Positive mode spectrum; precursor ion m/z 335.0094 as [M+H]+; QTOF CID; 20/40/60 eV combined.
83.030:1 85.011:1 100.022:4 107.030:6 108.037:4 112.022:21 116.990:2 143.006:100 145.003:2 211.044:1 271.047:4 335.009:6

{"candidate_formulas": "C12H4ClFN6O3 (+1.1 ppm), C12H12ClFN2O2S2 (+2.5 ppm), C18H4F2N2OS (+2.6 ppm), C8H5F3N8S2 (-2.8 ppm); 114 CHNOPSFCl formulas within 10 ppm", "formula": "C12H12ClFN2O2S2", "fragments": "143.006 C7H5ClF+; 108.037 C7H5F+; 107.030 C7H4F+", "smiles": "C(c1cc(Cl)ccc1F)S(=O)(=O)NCc1ncc(C)s1"}
